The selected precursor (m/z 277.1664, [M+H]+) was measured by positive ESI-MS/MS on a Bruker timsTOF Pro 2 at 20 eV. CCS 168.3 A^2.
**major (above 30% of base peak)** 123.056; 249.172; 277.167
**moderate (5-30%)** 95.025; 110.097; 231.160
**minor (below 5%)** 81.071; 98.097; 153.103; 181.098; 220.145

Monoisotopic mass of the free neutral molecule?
276.1586
Precursor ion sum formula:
C14H21N4O2+
Exercise: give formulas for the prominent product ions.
249.172 C13H21N4O+; 231.160 C13H19N4+; 123.056 C6H7N2O+; 110.097 C7H12N+; 95.025 C4H3N2O+
What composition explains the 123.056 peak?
C6H7N2O+
Losses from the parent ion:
CO (carbon monoxide) to 249.172
Provide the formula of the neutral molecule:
C14H20N4O2
DBE:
7
Annotated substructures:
amide; lactam; piperazine; pyrazole
Please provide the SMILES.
CCn1cc(C(=O)N2CC(=O)NC3CCCCC32)cn1
